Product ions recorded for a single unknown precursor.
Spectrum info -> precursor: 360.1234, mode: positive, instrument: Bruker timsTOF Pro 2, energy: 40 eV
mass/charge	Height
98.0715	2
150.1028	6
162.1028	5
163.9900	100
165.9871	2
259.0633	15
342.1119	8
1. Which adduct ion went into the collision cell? [M+H]+
2. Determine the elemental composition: C17H18ClN5O2
3. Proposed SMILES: Cn1cnnc1CC1(O)CCCN(C(=O)c2cc(C#N)ccc2Cl)C1
